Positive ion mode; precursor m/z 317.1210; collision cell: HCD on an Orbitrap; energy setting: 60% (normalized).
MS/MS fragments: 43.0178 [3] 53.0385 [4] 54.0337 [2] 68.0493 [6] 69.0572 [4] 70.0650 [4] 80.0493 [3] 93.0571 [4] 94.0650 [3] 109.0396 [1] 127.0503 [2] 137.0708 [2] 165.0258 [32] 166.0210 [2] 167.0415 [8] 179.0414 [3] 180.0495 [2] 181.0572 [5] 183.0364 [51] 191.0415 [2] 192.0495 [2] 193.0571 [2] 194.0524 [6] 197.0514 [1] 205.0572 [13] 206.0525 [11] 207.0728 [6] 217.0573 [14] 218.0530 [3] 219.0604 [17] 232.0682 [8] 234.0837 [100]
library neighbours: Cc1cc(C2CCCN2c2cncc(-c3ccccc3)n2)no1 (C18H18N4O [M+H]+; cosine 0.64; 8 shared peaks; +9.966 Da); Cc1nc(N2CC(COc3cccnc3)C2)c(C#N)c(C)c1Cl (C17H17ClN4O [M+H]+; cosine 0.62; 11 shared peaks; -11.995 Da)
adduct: [M+H]+
formula: C16H14F2N4O
precursor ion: C16H15F2N4O+
fragments: 234.0837 C12H10F2N3+, 217.0573 C12H7F2N2+, 165.0258 C8H3F2N2+
smiles: C1CCN(c2cnc3cc(F)c(F)cc3n2)C1c1cc(C)on1
